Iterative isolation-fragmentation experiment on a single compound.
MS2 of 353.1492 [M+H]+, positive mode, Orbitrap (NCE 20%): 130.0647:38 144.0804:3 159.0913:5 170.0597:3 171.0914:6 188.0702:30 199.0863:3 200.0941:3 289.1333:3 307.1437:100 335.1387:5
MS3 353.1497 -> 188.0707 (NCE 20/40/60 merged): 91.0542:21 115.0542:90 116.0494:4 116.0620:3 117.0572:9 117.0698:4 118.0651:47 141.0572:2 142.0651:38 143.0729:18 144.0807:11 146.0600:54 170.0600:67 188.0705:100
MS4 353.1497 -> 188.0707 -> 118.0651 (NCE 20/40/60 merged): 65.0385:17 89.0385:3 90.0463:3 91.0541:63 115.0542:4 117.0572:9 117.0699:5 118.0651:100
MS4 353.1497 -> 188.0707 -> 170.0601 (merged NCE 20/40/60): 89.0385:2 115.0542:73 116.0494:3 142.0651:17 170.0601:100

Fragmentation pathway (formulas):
C20H21N2O4+ -(C9H11NO2)-> C11H10NO2+ -(C3H2O2)-> C8H8N+
C20H21N2O4+ -(C9H11NO2)-> C11H10NO2+ -(H2O)-> C11H8NO+
{"formula": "C20H20N2O4", "smiles": "Cc1ccccc1OCC(=O)NC(Cc1c[nH]c2ccccc12)C(=O)O"}
